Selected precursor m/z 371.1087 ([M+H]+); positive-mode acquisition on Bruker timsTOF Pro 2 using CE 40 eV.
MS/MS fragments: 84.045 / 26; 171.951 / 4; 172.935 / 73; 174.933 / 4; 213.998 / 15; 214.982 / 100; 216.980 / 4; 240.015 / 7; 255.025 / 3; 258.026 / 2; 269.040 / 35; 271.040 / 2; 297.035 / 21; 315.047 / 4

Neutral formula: C15H23BrN4O2
Tentative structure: CC(C)n1cc(Br)c(C(=O)NC2CCN(C(C)(C)C)C2=O)n1
